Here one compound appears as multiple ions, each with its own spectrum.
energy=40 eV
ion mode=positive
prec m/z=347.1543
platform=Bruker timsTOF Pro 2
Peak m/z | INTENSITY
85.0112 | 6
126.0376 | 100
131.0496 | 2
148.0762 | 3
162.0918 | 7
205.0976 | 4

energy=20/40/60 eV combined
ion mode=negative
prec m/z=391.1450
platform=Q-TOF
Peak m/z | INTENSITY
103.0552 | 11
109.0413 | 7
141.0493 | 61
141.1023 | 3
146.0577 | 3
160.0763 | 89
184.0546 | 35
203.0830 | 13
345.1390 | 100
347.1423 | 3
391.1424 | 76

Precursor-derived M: 346.1470 from 347.1543 as [M+H]+, 346.1468 from 391.1450 as [M+HCOO]-.
- Top-ranked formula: C17H22N4O2S
- Main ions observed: from the [M+H]+ precursor, 205.0976 C11H13N2O2+, 162.0918 C10H12NO+, 148.0762 C9H10NO+, 126.0376 C6H8NS+
- Structure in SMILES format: CNC(=O)c1cccc(CCNC(=O)NC(C)c2csc(C)n2)c1
